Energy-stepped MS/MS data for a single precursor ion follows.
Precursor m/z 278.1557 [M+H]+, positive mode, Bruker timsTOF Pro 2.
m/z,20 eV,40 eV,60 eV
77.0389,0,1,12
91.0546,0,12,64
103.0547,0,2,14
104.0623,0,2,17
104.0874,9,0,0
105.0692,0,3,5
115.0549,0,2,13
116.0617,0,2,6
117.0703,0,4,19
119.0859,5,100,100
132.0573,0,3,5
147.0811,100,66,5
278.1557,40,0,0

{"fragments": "119.0859 C9H11+; 117.0703 C9H9+; 115.0549 C6H8FO+; 104.0623 C8H8+; 103.0547 C8H7+; 91.0546 C7H7+; 77.0389 C6H5+", "formula": "C16H20FNO2", "smiles": "Cc1cc2c(cc1C)C(C(=O)NC1CC(C)(F)C1)CO2"}
